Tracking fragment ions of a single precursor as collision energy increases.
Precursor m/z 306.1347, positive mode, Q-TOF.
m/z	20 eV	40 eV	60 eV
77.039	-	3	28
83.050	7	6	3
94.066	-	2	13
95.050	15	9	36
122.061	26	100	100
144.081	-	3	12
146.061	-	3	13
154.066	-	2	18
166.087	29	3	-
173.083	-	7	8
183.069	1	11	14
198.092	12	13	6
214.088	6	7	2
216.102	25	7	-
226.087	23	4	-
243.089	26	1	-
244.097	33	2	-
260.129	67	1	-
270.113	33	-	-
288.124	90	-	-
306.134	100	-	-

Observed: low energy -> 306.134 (C16H20NO5+) base peak; high energy -> 122.061 (C7H8NO+) base peak.
- Which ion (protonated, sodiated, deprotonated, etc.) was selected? [M+H]+
- Assign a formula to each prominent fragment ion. 288.124 C16H18NO4+, 270.113 C16H16NO3+, 260.129 C15H18NO3+, 244.097 C14H14NO3+, 243.089 C14H13NO3+, 226.087 C14H12NO2+, 216.102 C13H14NO2+, 198.092 C13H12NO+
- Determine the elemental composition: C16H19NO5
- Resolved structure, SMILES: Cc1cc(NC(=O)C23CC(C(=O)O)(C2)C3)ccc1OCCO
